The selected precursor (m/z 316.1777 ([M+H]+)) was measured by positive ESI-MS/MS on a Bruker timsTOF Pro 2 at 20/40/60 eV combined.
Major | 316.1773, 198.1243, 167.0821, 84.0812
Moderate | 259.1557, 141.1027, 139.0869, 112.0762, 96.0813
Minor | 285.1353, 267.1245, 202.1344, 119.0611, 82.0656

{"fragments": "259.1557 C14H19N4O+, 198.1243 C9H16N3O2+, 167.0821 C8H11N2O2+, 141.1027 C7H13N2O+, 139.0869 C7H11N2O+, 112.0762 C6H10NO+, 96.0813 C6H10N+, 84.0812 C5H10N+", "formula": "C16H21N5O2", "rdbe": "9", "smiles": "CNC(=O)NCC(=O)N1CCCC1Cn1cnc2ccccc21"}
